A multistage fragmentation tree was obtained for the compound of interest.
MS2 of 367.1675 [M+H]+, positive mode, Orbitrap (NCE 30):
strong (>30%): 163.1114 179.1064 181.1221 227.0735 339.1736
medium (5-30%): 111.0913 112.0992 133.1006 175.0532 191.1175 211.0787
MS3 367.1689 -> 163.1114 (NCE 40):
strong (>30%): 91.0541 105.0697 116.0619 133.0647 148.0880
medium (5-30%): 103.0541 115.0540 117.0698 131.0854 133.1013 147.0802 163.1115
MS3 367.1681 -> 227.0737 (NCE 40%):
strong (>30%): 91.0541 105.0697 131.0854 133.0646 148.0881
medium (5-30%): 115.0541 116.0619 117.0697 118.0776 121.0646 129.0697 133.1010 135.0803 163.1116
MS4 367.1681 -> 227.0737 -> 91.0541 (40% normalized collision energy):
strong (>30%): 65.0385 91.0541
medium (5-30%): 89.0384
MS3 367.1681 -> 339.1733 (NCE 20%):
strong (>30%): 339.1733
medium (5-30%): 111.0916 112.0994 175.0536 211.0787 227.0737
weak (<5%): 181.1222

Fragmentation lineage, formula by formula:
C18H27N2O4S+ -(C7H12N2O3S)-> C11H15O+
C18H27N2O4S+ -(C7H12N2O)-> C11H15O3S+ -(C4H8O3S)-> C7H7+
C18H27N2O4S+ -(CO)-> C17H27N2O3S+
Q: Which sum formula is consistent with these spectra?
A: C18H26N2O4S
Q: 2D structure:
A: COc1cc(C)c(S(=O)(=O)N2CCN(C3CC3)C(=O)C2)cc1C(C)C
